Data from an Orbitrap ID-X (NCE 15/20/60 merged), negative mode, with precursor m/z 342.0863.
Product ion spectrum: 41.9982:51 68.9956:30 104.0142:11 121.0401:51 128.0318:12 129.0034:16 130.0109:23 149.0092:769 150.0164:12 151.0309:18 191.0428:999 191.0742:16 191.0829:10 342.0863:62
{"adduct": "[M-H]-", "fragments": "121.0401 C6H5N2O-; 68.9956 CF3-; 41.9982 CNO-", "diagnostic_ions": "41.9982 = cyanate", "formula": "C15H13F4N3O2", "smiles": "CC(C(=O)Nc1cc(F)ccc1C)n1nc(C(F)(F)F)ccc1=O"}
